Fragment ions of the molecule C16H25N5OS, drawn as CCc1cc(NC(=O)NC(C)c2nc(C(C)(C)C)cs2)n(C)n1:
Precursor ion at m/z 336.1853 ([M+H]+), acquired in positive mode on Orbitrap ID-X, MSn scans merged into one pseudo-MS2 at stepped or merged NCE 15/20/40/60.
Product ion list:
{"mz": [44.9794, 55.0290, 55.0542, 58.9950, 65.0385, 69.0447, 83.0239, 96.0556, 99.0263, 112.0215, 122.0349, 124.0505, 137.0584, 138.0372, 142.0686, 152.0529, 152.0816, 153.0606, 168.0841, 185.1105],
 "RelativeIntensity": [3, 3, 3, 11, 9, 4, 3, 6, 3, 5, 6, 29, 3, 9, 5, 35, 73, 28, 100, 46]}
